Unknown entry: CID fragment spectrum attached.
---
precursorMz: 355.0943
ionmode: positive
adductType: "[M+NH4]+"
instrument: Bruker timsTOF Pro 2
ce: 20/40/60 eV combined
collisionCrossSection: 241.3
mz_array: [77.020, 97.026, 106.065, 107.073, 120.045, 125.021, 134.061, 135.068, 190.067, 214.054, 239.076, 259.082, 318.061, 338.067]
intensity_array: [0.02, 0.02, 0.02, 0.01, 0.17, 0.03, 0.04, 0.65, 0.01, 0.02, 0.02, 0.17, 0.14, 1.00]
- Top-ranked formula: C13H14F3NO4S
- SMILES: CS(=O)(=O)c1ccc2c(c1)N(C(=O)CCC(F)(F)F)CCO2
